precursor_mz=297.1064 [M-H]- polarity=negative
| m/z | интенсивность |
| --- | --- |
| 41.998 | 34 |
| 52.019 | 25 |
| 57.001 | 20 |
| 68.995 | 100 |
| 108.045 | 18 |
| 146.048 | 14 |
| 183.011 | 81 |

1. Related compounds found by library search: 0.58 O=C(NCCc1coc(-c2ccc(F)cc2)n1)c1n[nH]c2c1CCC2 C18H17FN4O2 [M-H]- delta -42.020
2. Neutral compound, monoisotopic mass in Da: 298.1140
3. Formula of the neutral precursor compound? C11H17F3N2O4
4. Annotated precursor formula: C11H16F3N2O4-
5. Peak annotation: 68.995 CF3-; 52.019 C3H2N-; 41.998 CNO-
6. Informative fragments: 41.998 = cyanate
7. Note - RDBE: 3
8. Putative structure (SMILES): COC1(C(=O)O)CCN(C(=O)N(C)CC(F)(F)F)CC1
9. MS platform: Orbitrap ID-X
10. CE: NCE 60
